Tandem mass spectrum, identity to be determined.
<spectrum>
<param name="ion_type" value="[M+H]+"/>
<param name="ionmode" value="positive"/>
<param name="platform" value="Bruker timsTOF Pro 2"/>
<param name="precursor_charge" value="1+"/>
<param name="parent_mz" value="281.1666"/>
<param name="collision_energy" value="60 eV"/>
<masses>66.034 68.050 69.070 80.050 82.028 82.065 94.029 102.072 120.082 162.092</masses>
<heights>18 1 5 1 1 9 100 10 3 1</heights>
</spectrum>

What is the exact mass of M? 280.1587
Which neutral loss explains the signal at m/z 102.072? C10H13NO2
Which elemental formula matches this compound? C15H21FN2O2
DBE: 6
Output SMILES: O=C(c1cccn1C1CCCC1)N1CC(F)CC1CO
Known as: [(2S,4S)-1-(1-cyclopentyl-1H-pyrrole-2-carbonyl)-4-fluoropyrrolidin-2-yl]methanol
